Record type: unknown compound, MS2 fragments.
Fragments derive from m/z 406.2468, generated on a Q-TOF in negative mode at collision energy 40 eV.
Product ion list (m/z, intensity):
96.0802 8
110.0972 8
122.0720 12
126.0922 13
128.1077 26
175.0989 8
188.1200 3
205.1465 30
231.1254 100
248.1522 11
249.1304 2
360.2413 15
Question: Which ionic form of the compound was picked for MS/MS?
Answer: [M+HCOO]-
Question: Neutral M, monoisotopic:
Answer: 361.2478
Question: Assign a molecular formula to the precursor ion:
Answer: C20H32N5O4-
Question: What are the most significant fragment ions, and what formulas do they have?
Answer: 360.2413 C19H30N5O2-, 231.1254 C12H15N4O-, 205.1465 C11H17N4-, 128.1077 C7H14NO-, 126.0922 C7H12NO-
Question: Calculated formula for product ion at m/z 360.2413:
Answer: C19H30N5O2-
Question: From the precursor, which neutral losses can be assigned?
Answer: CH2O2 (formic acid from the adduct) to 360.2413
Question: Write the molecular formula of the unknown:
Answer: C19H31N5O2
Question: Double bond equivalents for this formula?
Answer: 7
Question: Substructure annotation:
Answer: alcohol, urea, piperidine, pyrimidine
Question: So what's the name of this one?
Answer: N-[1-(6-ethylpyrimidin-4-yl)piperidin-4-yl]-2-(2-hydroxyethyl)piperidine-1-carboxamide
Question: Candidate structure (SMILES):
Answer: CCc1cc(N2CCC(NC(=O)N3CCCCC3CCO)CC2)ncn1
